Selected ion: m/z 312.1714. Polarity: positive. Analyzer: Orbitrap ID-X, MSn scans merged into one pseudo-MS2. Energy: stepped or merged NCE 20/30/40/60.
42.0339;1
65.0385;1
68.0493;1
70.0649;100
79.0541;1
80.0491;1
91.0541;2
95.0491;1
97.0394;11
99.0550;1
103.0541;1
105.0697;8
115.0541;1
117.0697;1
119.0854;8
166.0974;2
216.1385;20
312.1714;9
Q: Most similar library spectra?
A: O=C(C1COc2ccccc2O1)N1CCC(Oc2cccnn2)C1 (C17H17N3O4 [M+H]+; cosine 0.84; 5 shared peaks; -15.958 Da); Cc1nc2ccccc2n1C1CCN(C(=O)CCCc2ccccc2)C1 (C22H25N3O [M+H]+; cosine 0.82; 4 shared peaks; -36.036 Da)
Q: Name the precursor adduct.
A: [M+H]+
Q: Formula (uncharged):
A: C18H21N3O2
Q: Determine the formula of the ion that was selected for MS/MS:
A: C18H22N3O2+
Q: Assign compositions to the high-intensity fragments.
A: 216.1385 C14H18NO+; 119.0854 C9H11+; 105.0697 C8H9+; 97.0394 C4H5N2O+; 70.0649 C4H8N+
Q: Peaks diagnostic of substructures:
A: 70.0649 = pyrrolinium (proline/pyrrolidine immonium)
Q: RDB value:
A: 10
Q: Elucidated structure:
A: c1c(C)cccc1CCC(=O)N1CCC(Oc2ncccn2)C1
